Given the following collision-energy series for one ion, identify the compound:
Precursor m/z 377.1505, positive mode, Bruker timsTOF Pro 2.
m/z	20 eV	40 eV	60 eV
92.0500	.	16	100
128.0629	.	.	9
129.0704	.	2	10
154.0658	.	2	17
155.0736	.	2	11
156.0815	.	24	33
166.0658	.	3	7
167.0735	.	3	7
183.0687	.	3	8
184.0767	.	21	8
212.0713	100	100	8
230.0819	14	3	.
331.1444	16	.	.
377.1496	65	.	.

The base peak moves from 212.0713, C13H10NO2+, at the lowest energy to 92.0500, C6H6N+, at the highest.
- Ion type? [M+H]+
- Assign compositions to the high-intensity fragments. 331.1444 C21H19N2O2+, 212.0713 C13H10NO2+, 184.0767 C12H10NO+, 156.0815 C11H10N+, 155.0736 C11H9N+, 154.0658 C11H8N+, 92.0500 C6H6N+
- What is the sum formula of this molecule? C22H20N2O4
- Can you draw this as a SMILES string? O=C(NC(Cc1ccccc1)C(=O)O)c1cccc(OCc2cccnc2)c1
